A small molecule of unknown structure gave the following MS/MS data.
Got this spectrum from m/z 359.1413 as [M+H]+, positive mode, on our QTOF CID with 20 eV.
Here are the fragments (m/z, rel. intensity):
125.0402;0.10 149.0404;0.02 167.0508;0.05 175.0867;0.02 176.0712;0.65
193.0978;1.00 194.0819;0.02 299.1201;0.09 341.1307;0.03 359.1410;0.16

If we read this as [M+H]+, the neutral should be 359.1413 - 1.0073 = 358.1340 Da.
Mass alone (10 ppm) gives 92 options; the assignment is C19H19FN2O4, error +3.2 ppm, RDBE 11.
The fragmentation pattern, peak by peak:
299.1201 C17H16FN2O2+, loss of acetic acid (C2H4O2)
167.0508 C9H8FO2+, loss of C10H12N2O2
Fragment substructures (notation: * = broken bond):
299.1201 *C(NC(=O)c1cc2c([nH]c1=O)CCCC2)c1ccc(F)cc1
167.0508 *C(CC(=O)O)c1ccc(F)cc1
Pretty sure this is O=C(O)CC(NC(=O)c1cc2c([nH]c1=O)CCCC2)c1ccc(F)cc1 - formula checks out as C19H19FN2O4.
